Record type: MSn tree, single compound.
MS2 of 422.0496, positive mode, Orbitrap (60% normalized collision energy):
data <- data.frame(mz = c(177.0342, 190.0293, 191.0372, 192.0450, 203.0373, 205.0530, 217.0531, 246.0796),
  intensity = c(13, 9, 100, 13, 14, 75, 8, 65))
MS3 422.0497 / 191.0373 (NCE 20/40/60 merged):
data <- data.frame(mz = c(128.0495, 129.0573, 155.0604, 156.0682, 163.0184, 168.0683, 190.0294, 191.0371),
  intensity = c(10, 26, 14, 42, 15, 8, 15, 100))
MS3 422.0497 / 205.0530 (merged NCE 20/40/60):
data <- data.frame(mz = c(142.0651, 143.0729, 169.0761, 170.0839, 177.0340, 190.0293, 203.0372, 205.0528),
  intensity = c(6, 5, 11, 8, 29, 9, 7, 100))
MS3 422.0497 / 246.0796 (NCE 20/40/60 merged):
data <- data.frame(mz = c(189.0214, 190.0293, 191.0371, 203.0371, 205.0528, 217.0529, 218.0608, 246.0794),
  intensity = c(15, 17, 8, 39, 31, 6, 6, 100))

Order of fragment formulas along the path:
C19H18Cl2N3O2S+, minus C9H10ClNO2S gives C10H8ClN2+
C19H18Cl2N3O2S+, minus C8H8ClNO2S gives C11H10ClN2+
C19H18Cl2N3O2S+, minus C6H5ClO2S gives C13H13ClN3+
Selected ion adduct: [M+H]+
Provide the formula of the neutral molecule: C19H17Cl2N3O2S
Deduced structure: O=S(=O)(c1ccc(Cl)cc1)N1CCN(c2ccnc3cc(Cl)ccc23)CC1
